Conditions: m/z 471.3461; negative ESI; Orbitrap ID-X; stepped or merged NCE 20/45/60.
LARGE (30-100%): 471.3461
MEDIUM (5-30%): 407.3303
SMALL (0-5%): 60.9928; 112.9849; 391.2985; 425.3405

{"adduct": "[M-H]-", "candidate_formulas": "C17H46FN10O2P (+1.5 ppm), C24H49N4O3P (-1.8 ppm), C21H45ClN10 (+3.5 ppm), C28H50F2OS (-3.5 ppm), C30H48O4 (-4.0 ppm); 19 CHNOPSFCl formulas within 5 ppm", "formula": "C30H48O4", "fragments": "425.3405 C29H45O2-; 407.3303 C29H43O-; 391.2985 C28H39O-", "np_class": "Terpenoids / Triterpenoids / Oleanane triterpenoids", "smiles": "CC1(C)CCC2(C(=O)O)C(O)CC3(C)C(=CCC4C5(C)CCC(O)C(C)(C)C5CCC43C)C2C1", "name": "Echinocystic acid", "reported_from": "Eclipta prostrata, Eclipta alba, Adenanthera pavonina, Gleditsia triacanthos and 2 more"}
